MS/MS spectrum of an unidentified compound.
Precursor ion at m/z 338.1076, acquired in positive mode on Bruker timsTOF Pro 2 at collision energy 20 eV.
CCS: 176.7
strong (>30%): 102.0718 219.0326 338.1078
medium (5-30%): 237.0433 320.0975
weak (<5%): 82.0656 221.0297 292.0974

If [M+H]+ is correct, the neutral compound is 338.1076 - 1.0073 = 337.1003 Da.
Only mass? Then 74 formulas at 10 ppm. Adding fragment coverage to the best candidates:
C13H20FNO6S +2.3 ppm, 100%
C16H17ClFN3O2 +2.9 ppm, 100%
C15H17FN3O3P +3.5 ppm, 100%
C14H13F2N5O3 +5.0 ppm, 100%
Fragment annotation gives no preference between C16H17ClFN3O2 and C14H13F2N5O3; C16H17ClFN3O2 is the formula (+2.9 ppm, RDBE 9).
Interpreting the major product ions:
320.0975 C16H16ClFN3O+, loss of water (H2O)
102.0718 C5H9FN+, loss of C11H9ClN2O2
Q: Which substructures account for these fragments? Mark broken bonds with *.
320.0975 *CC1CC(F)CN1C(=O)c1nn(-c2ccccc2Cl)cc1C
102.0718 *CC1CC(F)CN1*
The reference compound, Cc1cn(-c2ccccc2Cl)nc1C(=O)N1CC(F)CC1CO, has the formula C16H17ClFN3O2.
